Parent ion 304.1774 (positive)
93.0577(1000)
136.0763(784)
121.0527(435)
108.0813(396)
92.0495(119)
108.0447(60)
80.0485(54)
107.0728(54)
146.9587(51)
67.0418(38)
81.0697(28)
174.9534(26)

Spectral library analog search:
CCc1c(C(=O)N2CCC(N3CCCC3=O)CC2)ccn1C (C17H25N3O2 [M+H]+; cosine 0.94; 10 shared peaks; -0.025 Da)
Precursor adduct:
[M+H]+
Anyone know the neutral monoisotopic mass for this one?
303.1695
Formula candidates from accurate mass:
C15H21N5O2 (+2.0 ppm), C13H26N3O3P (-3.5 ppm), C10H19F2N9 (-10.0 ppm); 14 CHNOPSFCl formulas within 10 ppm
From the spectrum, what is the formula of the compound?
C15H21N5O2
Give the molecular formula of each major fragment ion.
136.0763 C8H10NO+; 121.0527 C5H5N4+; 108.0813 C7H10N+; 108.0447 C6H6NO+; 107.0728 C7H9N+; 93.0577 C6H7N+; 92.0495 C6H6N+; 80.0485 C5H6N+
Resolved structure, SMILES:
c1cc(C(=O)N2CC(OC)C(c3c[nH]nn3)C2)c(CC)n1C
Compound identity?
4-[(3S,4S)-1-(2-ethyl-1-methyl-1H-pyrrole-3-carbonyl)-4-methoxypyrrolidin-3-yl]-1H-1,2,3-triazole
Instrument:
Bruker timsTOF Pro 2
Which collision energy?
60 eV
Collision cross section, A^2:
170.8
